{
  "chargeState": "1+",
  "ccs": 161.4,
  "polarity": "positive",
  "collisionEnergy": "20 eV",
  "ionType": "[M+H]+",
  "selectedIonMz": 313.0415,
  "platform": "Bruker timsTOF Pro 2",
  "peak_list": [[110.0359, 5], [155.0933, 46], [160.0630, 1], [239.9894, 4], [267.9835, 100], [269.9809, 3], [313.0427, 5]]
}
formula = C10H13BrN6O
fragments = 267.9835 C8H7BrN5O+; 239.9894 C7H7BrN5+; 155.0933 C6H11N4O+; 110.0359 C4H4N3O+
name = 5-{[(4-bromo-1H-pyrazol-5-yl)methyl]amino}-N,N-dimethyl-1H-pyrazole-4-carboxamide
smiles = CN(C)C(=O)c1cn[nH]c1NCc1[nH]ncc1Br
